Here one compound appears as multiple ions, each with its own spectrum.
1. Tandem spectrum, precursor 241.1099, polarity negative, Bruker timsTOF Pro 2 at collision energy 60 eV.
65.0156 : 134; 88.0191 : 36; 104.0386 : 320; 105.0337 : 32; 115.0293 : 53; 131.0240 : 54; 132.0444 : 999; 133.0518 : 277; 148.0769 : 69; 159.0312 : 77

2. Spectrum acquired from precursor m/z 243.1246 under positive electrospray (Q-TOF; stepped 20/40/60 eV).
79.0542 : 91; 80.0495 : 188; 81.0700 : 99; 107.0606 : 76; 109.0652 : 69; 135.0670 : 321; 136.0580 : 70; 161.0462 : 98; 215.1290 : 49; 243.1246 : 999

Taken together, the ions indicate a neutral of 242.1172 from 241.1099 as [M-H]-; 242.1173 from 243.1246 as [M+H]+.
Q: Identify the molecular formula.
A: C13H14N4O
Q: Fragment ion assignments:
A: from the [M+H]+ precursor, 161.0462 C7H5N4O+, 135.0670 C6H7N4+, 81.0700 C6H9+, 80.0495 C5H6N+, 79.0542 C6H7+
Q: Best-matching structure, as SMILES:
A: O=C(Nc1ccc2[nH]nnc2c1)C1C2CCCC21
